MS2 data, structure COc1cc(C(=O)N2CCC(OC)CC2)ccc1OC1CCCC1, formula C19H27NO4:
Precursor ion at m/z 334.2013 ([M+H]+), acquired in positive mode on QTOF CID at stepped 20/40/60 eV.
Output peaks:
INTENSE	151.0397 [C8H7O3+]
MODERATE	108.0210 [C6H4O2+]; 123.0445 [C7H7O2+]; 219.1023 [C13H15O3+]; 334.2016 [C19H28NO4+]
FAINT	77.0386 [C6H5+]; 93.0336 [C6H5O+]
Collision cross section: 188.1
